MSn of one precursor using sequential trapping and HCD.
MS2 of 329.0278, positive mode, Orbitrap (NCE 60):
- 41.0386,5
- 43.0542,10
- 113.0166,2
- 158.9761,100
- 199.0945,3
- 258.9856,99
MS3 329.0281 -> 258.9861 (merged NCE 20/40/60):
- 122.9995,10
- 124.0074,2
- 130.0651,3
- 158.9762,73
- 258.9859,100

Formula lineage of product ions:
C14H15Cl2N2OS+ -(C4H6O)-> C10H9Cl2N2S+
Q: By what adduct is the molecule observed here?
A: [M+H]+
Q: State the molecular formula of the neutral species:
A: C14H14Cl2N2OS
Q: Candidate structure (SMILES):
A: CC(C)C(=O)Nc1ncc(Cc2cccc(Cl)c2Cl)s1
